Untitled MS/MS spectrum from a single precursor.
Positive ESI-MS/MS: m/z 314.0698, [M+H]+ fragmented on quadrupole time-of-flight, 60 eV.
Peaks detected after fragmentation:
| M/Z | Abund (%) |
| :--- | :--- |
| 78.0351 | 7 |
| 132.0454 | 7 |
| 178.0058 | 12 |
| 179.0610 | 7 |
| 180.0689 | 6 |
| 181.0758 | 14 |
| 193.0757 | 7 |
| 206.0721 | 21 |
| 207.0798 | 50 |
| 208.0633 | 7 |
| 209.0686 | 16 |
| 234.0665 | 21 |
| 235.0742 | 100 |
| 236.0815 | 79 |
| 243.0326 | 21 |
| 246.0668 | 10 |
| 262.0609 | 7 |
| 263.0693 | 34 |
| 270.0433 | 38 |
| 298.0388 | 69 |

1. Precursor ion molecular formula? C16H13ClN3O2+
2. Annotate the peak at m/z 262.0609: C15H8N3O2+
3. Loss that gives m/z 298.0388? CH4
4. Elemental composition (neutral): C16H12ClN3O2
5. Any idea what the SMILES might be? COc1ccc(C=Cc2nc3cnccc3c(=O)[nH]2)cc1Cl
